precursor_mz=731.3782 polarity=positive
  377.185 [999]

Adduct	[2M+Na]+
Formula	C21H26N2O3
Precursor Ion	C42H52N4NaO6+
Instrument	Bruker timsTOF Pro 2
Collision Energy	40 eV
Ccs	257.8
